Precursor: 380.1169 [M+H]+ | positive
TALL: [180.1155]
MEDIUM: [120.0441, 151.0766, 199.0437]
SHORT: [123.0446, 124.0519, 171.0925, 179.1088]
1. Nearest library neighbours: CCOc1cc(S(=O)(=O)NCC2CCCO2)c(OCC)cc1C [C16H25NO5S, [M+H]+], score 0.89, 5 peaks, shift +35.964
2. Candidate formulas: C15H22FNO7S (-1.3 ppm), C18H21NO6S (+1.8 ppm), C13H21F4NO5S (+5.2 ppm), C9H24ClFN7O2PS (-6.9 ppm), C14H22F5NOS2 (+8.8 ppm); 123 CHNOPSFCl formulas within 10 ppm
3. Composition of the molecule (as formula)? C18H21NO6S
4. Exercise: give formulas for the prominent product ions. 199.0437 C9H11O3S+, 180.1155 C11H16O2+, 120.0441 C7H6NO+
5. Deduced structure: CCOc1cc(S(=O)(=O)Nc2cccc(C(=O)O)c2)c(OCC)cc1C
6. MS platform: Bruker timsTOF Pro 2
7. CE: 20 eV
8. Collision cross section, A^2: 197.4
